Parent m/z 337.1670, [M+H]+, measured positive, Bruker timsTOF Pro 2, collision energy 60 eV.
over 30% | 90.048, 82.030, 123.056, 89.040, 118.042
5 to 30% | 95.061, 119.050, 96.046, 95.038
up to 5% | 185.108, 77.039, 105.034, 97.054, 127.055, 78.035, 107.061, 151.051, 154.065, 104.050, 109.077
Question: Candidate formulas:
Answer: C13H26Cl2N6 (+0.4 ppm), C19H20N4O2 (+3.3 ppm), C12H25FN6S2 (+9.2 ppm); 41 CHNOPSFCl formulas within 10 ppm
Question: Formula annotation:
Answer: C19H20N4O2
Question: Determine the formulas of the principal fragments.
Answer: 123.056 C6H7N2O+; 90.048 C7H6+; 89.040 C7H5+
Question: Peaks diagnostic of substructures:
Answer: 105.034 = benzoyl; 77.039 = phenyl
Question: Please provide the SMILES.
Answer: Cc1cc(C)n(Cc2ccc(C(=O)Nc3ccc(=O)n(C)c3)cc2)n1
Question: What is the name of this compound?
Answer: 4-[(3,5-dimethyl-1H-pyrazol-1-yl)methyl]-N-(1-methyl-6-oxo-1,6-dihydropyridin-3-yl)benzamide
